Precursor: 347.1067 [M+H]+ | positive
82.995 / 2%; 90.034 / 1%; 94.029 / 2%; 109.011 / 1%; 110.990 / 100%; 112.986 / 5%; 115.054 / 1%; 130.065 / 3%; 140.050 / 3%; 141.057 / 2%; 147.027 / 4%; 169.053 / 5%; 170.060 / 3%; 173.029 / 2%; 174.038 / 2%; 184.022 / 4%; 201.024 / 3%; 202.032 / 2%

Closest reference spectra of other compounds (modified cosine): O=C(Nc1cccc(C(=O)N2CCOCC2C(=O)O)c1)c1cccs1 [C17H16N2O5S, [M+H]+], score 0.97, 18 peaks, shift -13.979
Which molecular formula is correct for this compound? C17H18N2O4S
Output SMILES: COC(=O)CCCNC(=O)c1cccc(NC(=O)c2cccs2)c1
Instrument: Bruker timsTOF Pro 2
CE: 60 eV
CCS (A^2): 187.3
